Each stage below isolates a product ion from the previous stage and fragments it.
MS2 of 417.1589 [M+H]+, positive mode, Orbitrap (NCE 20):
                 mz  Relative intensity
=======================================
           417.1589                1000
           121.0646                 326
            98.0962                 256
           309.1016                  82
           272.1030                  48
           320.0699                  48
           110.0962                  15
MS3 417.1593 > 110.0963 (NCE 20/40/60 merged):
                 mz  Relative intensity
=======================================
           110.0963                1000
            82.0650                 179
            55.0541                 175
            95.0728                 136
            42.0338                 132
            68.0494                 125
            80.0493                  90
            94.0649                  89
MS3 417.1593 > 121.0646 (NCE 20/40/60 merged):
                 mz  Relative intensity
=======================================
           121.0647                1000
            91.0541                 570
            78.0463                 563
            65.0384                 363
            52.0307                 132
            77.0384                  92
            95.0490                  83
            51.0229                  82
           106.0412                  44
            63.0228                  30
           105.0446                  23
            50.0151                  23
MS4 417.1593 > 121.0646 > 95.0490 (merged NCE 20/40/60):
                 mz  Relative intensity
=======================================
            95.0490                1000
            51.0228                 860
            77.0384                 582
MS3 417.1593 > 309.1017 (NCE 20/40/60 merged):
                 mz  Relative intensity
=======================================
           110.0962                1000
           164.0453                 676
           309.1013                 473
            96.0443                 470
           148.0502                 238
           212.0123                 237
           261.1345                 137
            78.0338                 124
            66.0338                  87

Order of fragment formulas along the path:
C20H25N4O4S+ -(C12H16N4O3S)-> C8H9O+ -(C2H2)-> C6H7O+
C20H25N4O4S+ -(C7H8O)-> C13H17N4O3S+
Formula	C20H24N4O4S
Smiles	O(C)c1cccc(Cn2nc3ccc(S(=O)(=O)N4CCC(C)CC4)cn3c2=O)c1
